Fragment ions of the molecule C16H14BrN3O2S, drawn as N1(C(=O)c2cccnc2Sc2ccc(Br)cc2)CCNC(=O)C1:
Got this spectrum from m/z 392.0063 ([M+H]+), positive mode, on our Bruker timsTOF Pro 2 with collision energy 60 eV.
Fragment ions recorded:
mz,intensity,formula
110.0060,9,C5H4NS+
138.0004,15,C6H4NOS+
179.0266,9,C8H7N2OS+
184.0218,8,C11H6NS+
185.0301,100,C11H7NS+
213.0244,76,
Collision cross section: 182.3
